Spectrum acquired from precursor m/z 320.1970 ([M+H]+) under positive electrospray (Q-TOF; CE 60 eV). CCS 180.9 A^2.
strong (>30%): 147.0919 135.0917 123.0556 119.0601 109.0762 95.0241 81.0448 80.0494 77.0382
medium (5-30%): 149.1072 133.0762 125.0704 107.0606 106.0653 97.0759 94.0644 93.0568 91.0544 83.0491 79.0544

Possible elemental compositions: C17H25N3O3 (+0.4 ppm), C10H25N9OS (-1.7 ppm), C14H26FN3O4 (-3.2 ppm), C17H28ClF2N (+5.9 ppm); 15 CHNOPSFCl formulas within 10 ppm. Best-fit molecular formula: C17H25N3O3. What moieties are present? amide; alcohol; pyrazole. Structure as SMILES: C(=O)(C1CCCOC1c1cnn(CC)c1)N1CC(O)(C2CC2)C1. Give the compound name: 3-cyclopropyl-1-[(2R,3R)-2-(1-ethyl-1H-pyrazol-4-yl)oxane-3-carbonyl]azetidin-3-ol.
